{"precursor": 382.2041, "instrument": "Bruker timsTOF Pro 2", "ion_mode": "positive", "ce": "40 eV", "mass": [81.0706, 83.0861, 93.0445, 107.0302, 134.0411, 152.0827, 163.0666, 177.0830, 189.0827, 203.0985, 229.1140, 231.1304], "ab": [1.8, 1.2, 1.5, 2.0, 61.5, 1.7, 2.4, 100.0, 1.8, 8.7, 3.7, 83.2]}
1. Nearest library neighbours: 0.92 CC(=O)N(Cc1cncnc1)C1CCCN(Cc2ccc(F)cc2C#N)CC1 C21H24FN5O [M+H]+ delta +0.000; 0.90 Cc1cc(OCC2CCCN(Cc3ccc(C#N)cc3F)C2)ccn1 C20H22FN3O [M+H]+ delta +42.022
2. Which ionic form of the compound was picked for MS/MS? [M+H]+
3. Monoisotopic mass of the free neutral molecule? 381.1965
4. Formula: C21H24FN5O
5. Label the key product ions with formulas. 231.1304 C14H16FN2+; 229.1140 C14H14FN2+; 203.0985 C12H12FN2+; 177.0830 C10H10FN2+; 134.0411 C8H5FN+
6. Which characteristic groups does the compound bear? amide; tertiary amine; nitrile; benzene ring; pyrimidine; aryl fluoride
7. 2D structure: CC(=O)N(Cc1cncnc1)C1CCCN(Cc2cc(C#N)ccc2F)CC1
